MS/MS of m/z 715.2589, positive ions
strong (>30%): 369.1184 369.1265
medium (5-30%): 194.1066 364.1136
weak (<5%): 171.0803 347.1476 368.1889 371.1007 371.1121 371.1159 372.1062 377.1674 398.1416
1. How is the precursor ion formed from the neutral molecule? [2M+Na]+
2. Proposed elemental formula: C18H22N2O3S
3. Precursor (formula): C36H44N4NaO6S2+
4. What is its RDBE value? 9
5. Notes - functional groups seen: amide, sulfone, aniline nitrogen, benzene ring
6. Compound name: 4-({[4-(ethanesulfonyl)phenyl](methyl)amino}methyl)-N-methylbenzamide
7. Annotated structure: O=S(=O)(CC)c1ccc(N(C)Cc2ccc(C(=O)NC)cc2)cc1
8. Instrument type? Bruker timsTOF Pro 2
9. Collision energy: 20 eV
10. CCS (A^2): 254.4
